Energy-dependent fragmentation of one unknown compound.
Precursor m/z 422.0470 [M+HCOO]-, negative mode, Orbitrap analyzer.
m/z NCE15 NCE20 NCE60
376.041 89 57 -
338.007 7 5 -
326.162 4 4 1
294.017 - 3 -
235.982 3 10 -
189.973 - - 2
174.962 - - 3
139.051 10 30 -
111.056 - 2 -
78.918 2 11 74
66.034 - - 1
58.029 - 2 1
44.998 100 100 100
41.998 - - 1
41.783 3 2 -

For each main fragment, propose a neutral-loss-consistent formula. 376.041 C15H15BrN5O2-, 235.982 C9H7BrN3-, 139.051 C6H7N2O2-, 78.918 Br-. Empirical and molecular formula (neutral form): C15H16BrN5O2. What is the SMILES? CN1CCC(NC(=O)Nc2cnn(-c3ccccc3Br)c2)C1=O.
